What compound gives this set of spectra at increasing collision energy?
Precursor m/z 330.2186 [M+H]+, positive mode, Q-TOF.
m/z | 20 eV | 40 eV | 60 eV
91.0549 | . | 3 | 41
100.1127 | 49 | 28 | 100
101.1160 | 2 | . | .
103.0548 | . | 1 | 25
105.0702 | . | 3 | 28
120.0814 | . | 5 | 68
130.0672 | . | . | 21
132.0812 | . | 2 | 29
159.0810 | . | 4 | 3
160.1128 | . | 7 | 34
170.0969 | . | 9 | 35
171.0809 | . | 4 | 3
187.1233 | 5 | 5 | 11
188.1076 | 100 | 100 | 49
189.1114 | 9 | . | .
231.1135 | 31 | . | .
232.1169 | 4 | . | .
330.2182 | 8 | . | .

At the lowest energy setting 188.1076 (C12H14NO+) is the base peak; at the highest, 100.1127 (C6H14N+) is.
FORMULA	C19H27N3O2
SMILES	CC1CCCN(C(=O)NC(CN2CCCC2=O)c2ccccc2)C1
